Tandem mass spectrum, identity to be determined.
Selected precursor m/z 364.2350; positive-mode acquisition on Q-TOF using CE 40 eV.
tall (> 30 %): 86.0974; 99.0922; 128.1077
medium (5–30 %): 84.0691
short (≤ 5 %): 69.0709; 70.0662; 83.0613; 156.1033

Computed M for [M+H]+: 364.2350 - 1.0073 = 363.2277
We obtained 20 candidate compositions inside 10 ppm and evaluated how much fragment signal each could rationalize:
C15H30FN5O4 -1.3 ppm, 100%
C18H29N5O3 +1.9 ppm, 100%
C16H34N3O4P -2.7 ppm, 100%
Candidates C18H29N5O3 and C15H30FN5O4 share identical fragment coverage; final call C18H29N5O3 (+1.9 ppm, RDBE 7).
Identify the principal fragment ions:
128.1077 C7H14NO+, loss of C11H16N4O2
99.0922 C5H11N2+, loss of C13H19N3O3
86.0974 C5H12N+, loss of C13H18N4O3; leucine/isoleucine immonium
84.0691 C4H8N2+, loss of C14H22N3O3
83.0613 C4H7N2+, loss of C14H23N3O3
The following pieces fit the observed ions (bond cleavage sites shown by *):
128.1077 *C(NC(C)=O)C(C)CC
99.0922 *C1CN(*)CCN1C
86.0974 *NC(*)C(C)CC
Everything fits C1CN(C(=O)C(NC(C)=O)C(C)CC)CC(c2nc(C3CC3)no2)N1C, a C18H29N5O3 molecule.
